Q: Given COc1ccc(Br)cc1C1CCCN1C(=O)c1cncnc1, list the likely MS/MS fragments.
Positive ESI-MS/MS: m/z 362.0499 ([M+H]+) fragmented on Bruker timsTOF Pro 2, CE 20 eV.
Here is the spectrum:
mid-size peaks: 107.025	109.040	160.089	265.982. big peaks: 176.082	254.018	292.993	362.050.
